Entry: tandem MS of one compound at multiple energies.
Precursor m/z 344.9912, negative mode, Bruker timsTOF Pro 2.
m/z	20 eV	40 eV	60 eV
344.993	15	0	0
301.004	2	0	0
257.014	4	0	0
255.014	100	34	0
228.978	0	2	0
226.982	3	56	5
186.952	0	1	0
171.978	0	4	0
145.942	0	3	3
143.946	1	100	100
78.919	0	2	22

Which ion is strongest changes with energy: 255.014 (C10H12BrN2O-) at the low end, 143.946 (C4H3BrN-) at the high end.
Ion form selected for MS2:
[M-H]-
Which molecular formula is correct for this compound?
C12H15BrN2O3S
Translate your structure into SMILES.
CCn1cc(Br)cc1C(=O)NC1(C(=O)O)CCSC1
